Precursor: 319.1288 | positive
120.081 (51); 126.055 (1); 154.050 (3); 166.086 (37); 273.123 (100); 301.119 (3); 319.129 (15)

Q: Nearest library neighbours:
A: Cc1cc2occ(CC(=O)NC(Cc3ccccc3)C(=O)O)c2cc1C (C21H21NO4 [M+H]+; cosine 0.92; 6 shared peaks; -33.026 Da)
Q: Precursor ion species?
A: [M+H]+
Q: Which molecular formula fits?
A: C16H18N2O5
Q: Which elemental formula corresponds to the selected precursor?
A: C16H19N2O5+
Q: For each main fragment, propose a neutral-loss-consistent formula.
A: 273.123 C15H17N2O3+, 166.086 C9H12NO2+, 120.081 C8H10N+
Q: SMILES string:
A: C(=O)(CCc1cc(OC)no1)NC(Cc1ccccc1)C(=O)O
Q: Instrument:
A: Orbitrap ID-X
Q: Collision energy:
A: NCE 15
